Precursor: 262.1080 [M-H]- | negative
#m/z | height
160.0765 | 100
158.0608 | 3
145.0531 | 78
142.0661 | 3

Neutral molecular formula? C14H17NO4
Enter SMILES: CC(O)(CN1C(=O)C(C)(C)c2ccccc21)C(=O)O
Instrument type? Orbitrap ID-X
Collision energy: NCE 60%
